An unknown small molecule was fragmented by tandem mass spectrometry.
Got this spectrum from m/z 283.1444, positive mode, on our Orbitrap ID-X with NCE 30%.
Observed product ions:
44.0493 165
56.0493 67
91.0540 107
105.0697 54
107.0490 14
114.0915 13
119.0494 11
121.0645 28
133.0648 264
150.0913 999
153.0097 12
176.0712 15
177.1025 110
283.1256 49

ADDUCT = [M+H]+
NEUTRAL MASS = 282.1368
FRAGMENTS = 177.1025 C10H13N2O+, 150.0913 C9H12NO+, 133.0648 C9H9O+, 91.0540 C7H7+, 44.0493 C2H6N+
FORMULA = C17H18N2O2
RDBE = 10
GROUPS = urea, benzene ring
SMILES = O=C(NCc1ccccc1)N1CCOc2ccccc2C1
